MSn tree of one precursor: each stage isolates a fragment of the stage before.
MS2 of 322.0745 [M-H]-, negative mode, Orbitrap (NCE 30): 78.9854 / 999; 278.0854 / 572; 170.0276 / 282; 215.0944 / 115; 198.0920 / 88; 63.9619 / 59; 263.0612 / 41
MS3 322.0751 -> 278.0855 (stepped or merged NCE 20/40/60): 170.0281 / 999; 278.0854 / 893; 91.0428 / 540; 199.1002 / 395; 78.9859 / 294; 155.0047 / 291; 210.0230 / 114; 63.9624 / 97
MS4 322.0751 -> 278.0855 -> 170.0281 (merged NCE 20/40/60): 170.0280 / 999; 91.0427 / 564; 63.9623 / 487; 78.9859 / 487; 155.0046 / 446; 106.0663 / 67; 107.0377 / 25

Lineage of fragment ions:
C15H16NO5S- -(CO2)-> C14H16NO3S- -(C7H8O)-> C7H8NO2S-
Q: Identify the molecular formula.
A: C15H17NO5S
Q: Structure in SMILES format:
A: CS(=O)(=O)c1cc(NC(=O)CC2C=CCC2)cc(C(=O)O)c1
